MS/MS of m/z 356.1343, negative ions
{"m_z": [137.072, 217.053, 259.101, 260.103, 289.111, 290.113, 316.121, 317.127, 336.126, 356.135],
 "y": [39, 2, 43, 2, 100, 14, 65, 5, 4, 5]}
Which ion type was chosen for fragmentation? [M-H]-. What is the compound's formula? C15H18F3N5O2. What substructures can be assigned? amide; pyrazole; trifluoromethyl. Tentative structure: C(NC(=O)c1cn(CC(F)(F)F)nc1C)C1CCOC1c1cn[nH]c1. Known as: 3-methyl-N-{[(2S,3R)-2-(1H-pyrazol-4-yl)oxolan-3-yl]methyl}-1-(2,2,2-trifluoroethyl)-1H-pyrazole-4-carboxamide. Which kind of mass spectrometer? Bruker timsTOF Pro 2. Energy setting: 20 eV. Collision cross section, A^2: 177.6.
